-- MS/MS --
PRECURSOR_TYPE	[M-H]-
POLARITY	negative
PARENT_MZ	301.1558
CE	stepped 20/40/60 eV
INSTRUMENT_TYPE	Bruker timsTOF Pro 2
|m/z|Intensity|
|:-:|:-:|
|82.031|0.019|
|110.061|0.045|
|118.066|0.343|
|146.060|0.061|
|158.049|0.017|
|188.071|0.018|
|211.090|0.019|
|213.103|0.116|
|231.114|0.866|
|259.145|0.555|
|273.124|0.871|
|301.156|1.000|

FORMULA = C17H22N2O3
NAME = (2R,4R)-1-acetyl-4-hydroxy-N-(1-phenylcyclobutyl)pyrrolidine-2-carboxamide
SMILES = CC(=O)N1CC(O)CC1C(=O)NC1(c2ccccc2)CCC1
